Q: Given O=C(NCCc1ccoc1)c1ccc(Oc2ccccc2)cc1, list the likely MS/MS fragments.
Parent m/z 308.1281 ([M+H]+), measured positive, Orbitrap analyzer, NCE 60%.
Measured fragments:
65.038 9
67.054 58
95.049 48
111.044 3
115.054 13
141.070 82
153.070 7
169.065 5
171.080 3
197.060 100
